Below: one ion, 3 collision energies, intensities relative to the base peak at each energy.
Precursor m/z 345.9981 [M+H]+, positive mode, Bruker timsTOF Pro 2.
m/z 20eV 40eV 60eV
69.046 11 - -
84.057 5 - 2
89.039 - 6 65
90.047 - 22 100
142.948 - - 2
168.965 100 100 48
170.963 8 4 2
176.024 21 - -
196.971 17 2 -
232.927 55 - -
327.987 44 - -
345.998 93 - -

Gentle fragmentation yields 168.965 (C7H6Br+) as the main ion, while stronger fragmentation makes 90.047 (C7H6+) the main ion.
{"fragments": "327.987 C10H11BrN5OS+; 232.927 C7H6BrO2S+; 176.024 C3H6N5O2S+; 168.965 C7H6Br+; 90.047 C7H6+; 89.039 C7H5+", "formula": "C10H12BrN5O2S", "name": "3-bromo-2-methyl-N-[(2-methyl-2H-1,2,3,4-tetrazol-5-yl)methyl]benzene-1-sulfonamide", "smiles": "S(=O)(=O)(NCc1nnn(C)n1)c1cccc(Br)c1C"}
